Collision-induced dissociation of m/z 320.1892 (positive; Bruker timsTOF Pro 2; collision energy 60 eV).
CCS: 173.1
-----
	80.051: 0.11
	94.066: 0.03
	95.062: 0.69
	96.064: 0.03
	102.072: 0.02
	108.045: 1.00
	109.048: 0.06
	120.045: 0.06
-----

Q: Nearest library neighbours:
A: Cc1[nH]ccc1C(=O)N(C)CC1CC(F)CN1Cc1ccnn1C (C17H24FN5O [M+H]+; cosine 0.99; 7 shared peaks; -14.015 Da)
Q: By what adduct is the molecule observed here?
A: [M+H]+
Q: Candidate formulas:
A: C15H29NO4S (+0.6 ppm), C18H26ClN3 (+1.2 ppm), C16H22FN5O (+3.4 ppm); 17 CHNOPSFCl formulas within 10 ppm
Q: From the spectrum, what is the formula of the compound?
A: C16H22FN5O
Q: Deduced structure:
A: Cc1[nH]ccc1C(=O)NCC1CC(F)CN1Cc1ccnn1C
